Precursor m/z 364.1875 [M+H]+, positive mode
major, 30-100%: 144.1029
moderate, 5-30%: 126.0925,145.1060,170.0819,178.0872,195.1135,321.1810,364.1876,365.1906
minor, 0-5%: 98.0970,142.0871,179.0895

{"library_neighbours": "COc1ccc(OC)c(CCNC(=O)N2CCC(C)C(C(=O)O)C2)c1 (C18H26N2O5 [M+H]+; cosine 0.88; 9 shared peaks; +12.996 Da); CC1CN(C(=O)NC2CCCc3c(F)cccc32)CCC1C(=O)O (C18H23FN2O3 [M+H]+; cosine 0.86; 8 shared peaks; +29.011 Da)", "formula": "C18H25N3O5", "fragments": "178.0872 C10H12NO2+, 144.1029 C7H14NO2+, 126.0925 C7H12NO+", "rdbe": "8", "smiles": "COCC(=O)Nc1cccc(CNC(=O)N2CCC(C(=O)O)C(C)C2)c1", "instrument": "Bruker timsTOF Pro 2", "collision_energy": "20 eV", "ccs": "183.1"}
